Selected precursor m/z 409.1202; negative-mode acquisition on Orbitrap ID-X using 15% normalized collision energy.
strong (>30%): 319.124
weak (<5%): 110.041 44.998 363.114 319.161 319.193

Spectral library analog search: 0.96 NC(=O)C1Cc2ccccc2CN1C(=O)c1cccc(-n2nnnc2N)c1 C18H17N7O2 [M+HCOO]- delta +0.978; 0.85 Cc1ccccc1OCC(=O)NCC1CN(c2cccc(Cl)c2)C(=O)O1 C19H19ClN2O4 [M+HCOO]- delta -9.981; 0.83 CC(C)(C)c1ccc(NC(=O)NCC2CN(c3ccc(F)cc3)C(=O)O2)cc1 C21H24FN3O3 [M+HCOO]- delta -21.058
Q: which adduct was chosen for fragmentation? [M+HCOO]-
Formulas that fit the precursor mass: C18H21ClF4O (+0.8 ppm), C21H17FN2O3 (-0.9 ppm), C14H23ClFN4O2P (-3.1 ppm), C16H20N4O4S (+4.0 ppm); 57 CHNOPSFCl formulas within 5 ppm
Empirical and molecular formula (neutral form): C21H17FN2O3
Main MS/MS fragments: 319.124 C20H16FN2O-; 110.041 C6H5FN-
SMILES: O=C(NCC1CN(c2ccc(F)cc2)C(=O)O1)c1cccc2ccccc12
